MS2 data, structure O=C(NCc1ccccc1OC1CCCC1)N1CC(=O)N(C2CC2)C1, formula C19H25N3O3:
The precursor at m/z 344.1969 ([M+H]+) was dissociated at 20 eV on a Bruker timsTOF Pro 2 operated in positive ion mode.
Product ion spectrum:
+++ 30-100% | 107.050 [C7H7O+] 175.112 [C12H15O+]
++ 5-30% | 127.087 [C6H11N2O+] 170.093 [C7H12N3O2+] 182.093 [C8H12N3O2+] 207.076 [C10H11N2O3+] 276.134 [C14H18N3O3+]
+ 0-5% | 101.035 [C3H5N2O2+] 153.066 [C7H9N2O2+]
